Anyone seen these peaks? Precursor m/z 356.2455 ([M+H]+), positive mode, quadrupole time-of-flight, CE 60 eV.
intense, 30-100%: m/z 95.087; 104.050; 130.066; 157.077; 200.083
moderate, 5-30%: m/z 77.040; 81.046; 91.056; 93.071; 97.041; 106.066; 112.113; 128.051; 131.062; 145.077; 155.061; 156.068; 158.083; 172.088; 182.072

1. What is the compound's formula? C20H29N5O
2. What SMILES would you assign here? Cc1nn(-c2ccccc2)cc1NC(=O)NC1CCC(CN(C)C)CC1
